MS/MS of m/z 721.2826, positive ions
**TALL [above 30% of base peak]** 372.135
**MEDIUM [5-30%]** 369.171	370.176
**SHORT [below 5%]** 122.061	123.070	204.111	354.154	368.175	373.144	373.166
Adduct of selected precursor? [2M+Na]+
Monoisotopic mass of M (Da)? 349.1460
What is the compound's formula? C17H23N3O3S
Structure, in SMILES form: Cn1ccc2c(C(=O)NCC3CCN(S(C)(=O)=O)CC3)cccc21
MS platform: Bruker timsTOF Pro 2
Energy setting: 20/40/60 eV combined
Collision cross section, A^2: 255.8
